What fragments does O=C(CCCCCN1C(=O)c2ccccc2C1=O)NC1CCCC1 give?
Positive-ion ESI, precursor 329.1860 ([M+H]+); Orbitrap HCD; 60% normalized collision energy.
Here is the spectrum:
160.0391 100 <C9H6NO2+>
86.0962 31 <C5H12N+>
69.0696 22 <C5H9+>
130.0286 18 <C8H4NO+>
148.0391 14 <C8H6NO2+>
79.0540 12 <C6H7+>
97.0646 12 <C6H9O+>
41.0385 3 <C3H5+>
256.0949 3
96.0805 2 <C6H10N+>
